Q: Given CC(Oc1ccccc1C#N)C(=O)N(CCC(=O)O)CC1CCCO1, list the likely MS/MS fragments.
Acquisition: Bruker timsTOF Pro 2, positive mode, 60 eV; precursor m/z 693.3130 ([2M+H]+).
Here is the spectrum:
85.0659 30 C5H9O+
112.0772 67 C6H10NO+
146.0602 44 C9H8NO+
172.0973 32 C8H14NO3+
173.1086 56 C11H13N2+
173.1168 68
184.1329 55 C10H18NO2+
203.0816 45 C11H11N2O2+
229.1325 31 C14H17N2O+
245.0931 100 C13H13N2O3+
257.1287 40 C15H17N2O2+
